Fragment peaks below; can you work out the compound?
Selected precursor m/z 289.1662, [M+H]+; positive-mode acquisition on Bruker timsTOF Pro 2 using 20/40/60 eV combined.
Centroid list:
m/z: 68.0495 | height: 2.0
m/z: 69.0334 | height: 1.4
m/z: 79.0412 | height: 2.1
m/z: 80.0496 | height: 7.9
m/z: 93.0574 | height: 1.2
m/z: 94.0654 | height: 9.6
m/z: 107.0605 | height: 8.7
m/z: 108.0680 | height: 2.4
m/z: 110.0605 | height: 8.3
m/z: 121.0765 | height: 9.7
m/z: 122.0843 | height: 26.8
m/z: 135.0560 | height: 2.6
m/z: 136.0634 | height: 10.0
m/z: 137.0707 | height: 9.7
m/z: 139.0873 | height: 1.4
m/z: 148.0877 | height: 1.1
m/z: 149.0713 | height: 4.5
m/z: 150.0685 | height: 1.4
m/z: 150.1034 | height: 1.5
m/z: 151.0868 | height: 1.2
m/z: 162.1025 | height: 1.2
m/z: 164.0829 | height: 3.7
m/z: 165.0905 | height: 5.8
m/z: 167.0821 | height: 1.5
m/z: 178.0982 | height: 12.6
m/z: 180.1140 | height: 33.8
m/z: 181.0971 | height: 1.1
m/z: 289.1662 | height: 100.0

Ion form [M+H]+; neutral M computed as 289.1662 - 1.0073 = 288.1589.
Even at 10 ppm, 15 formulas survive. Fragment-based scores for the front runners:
C15H20N4O2 +1.0 ppm, 100%
C12H21FN4O3 -2.9 ppm, 87%
C10H21ClN8 +4.0 ppm, 92%
C13H25N2O3P -4.7 ppm, 95%
C8H17FN10O +6.4 ppm, 98%
Tied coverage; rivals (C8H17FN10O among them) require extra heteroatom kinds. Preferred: C15H20N4O2, +1.0 ppm, RDBE 8.
Proposed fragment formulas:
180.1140 C9H14N3O+, loss of C6H7NO
178.0982 C9H12N3O+, loss of C6H9NO
136.0634 C7H8N2O+, loss of C8H13N2O
122.0843 C7H10N2+, loss of C8H11N2O2
121.0765 C7H9N2+, loss of C8H12N2O2
Substructures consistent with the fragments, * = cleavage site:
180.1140 *N(C)C(=O)c1ccnc(N(C)C)c1
178.0982 *N(C)C(=O)c1ccnc(N(C)C)c1
122.0843 *c1ccnc(N(C)C)c1
121.0765 *c1ccnc(N(C)C)c1
Record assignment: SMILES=CN(Cc1c(C)noc1C)C(=O)c1ccnc(N(C)C)c1; formula=C15H20N4O2
